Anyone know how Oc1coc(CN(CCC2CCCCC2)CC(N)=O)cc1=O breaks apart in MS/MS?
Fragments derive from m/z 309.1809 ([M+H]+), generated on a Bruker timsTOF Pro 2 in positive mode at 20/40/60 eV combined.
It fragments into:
69.034 2
69.070 3
97.029 21
101.071 3
113.023 3
125.024 74
140.035 12
140.071 3
154.050 11
168.066 100
185.165 6
198.064 3
199.072 5
251.152 17
264.160 23
309.182 82
Ion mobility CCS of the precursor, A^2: 179.2
